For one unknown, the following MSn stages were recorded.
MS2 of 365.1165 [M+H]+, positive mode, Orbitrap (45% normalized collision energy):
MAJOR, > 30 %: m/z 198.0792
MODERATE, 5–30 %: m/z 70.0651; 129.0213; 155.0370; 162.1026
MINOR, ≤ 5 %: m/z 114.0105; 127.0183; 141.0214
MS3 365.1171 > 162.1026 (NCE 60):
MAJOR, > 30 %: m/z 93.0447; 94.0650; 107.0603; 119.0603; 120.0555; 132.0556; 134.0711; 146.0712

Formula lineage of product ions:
C17H19ClFN4O2+ -(C8H7ClFNO2)-> C9H12N3+
- Molecular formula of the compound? C17H18ClFN4O2
- Compound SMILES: COc1ccc(NC(=O)N2CCN(c3ccncc3Cl)CC2)cc1F
